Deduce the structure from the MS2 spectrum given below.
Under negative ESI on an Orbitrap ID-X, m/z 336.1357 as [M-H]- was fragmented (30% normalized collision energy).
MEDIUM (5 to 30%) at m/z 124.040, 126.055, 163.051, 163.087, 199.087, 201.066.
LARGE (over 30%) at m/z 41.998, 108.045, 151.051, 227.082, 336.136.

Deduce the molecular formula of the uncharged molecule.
C19H19N3O3
Which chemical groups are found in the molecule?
amide; benzene ring; pyridine
Resolved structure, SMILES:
Cc1ccc(-c2nc(CCNC(=O)c3ccc(=O)n(C)c3)co2)cc1
